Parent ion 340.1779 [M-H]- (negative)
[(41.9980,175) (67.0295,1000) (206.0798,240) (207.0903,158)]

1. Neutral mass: 341.1852
2. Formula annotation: C18H23N5O2
3. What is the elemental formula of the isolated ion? C18H22N5O2-
4. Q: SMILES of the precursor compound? Cc1ccc(N2CCN(CC(=O)NCCCn3ccnc3)C2=O)cc1
5. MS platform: Orbitrap ID-X
6. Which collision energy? NCE 60%
